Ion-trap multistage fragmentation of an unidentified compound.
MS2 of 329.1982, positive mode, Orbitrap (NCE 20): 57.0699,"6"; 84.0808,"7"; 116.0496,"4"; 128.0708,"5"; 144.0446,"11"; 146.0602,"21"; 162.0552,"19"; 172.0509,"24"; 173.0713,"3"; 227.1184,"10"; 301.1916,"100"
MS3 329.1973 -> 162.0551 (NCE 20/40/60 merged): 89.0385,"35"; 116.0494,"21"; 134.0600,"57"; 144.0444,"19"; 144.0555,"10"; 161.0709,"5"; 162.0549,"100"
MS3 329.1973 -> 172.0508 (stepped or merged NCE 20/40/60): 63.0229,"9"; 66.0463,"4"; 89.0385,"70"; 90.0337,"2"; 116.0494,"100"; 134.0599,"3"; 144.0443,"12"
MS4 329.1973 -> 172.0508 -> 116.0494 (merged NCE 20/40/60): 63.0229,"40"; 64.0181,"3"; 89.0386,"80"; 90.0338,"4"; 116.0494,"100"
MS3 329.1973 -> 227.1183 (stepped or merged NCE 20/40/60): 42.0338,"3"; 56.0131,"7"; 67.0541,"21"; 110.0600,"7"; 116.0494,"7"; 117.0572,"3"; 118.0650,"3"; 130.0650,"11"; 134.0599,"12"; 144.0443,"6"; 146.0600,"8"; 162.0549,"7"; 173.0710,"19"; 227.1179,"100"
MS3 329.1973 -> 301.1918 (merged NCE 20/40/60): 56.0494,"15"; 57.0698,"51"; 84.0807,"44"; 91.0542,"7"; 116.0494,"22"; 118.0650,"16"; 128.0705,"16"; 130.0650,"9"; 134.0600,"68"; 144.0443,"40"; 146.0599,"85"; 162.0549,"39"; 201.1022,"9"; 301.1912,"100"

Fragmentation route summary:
C18H25N4O2+ -(C9H19NO)-> C9H6N3O+ -(CN2O)-> C8H6N+
C18H25N4O2+ -(N2)-> C18H25N2O2+
- What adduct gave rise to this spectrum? [M+H]+
- What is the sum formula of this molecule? C18H24N4O2
- Predicted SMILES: CC(C)COC1CCN(C(=O)c2ccccc2-n2ccnn2)CC1
